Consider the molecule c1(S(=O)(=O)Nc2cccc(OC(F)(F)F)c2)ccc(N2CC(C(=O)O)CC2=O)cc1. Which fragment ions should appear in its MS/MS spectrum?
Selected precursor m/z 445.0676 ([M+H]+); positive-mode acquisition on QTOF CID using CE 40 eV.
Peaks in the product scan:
295.108  100; 204.066  96; 195.093  61; 205.074  54; 220.061  50; 106.066  29; 345.051  28; 167.073  18; 359.070  15; 166.066  13; 268.028  12; 259.053  11; 132.082  11; 232.074  8; 105.058  8; 221.108  7; 177.040  7; 182.086  7; 209.072  5; 158.060  5
Collision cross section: 193.5
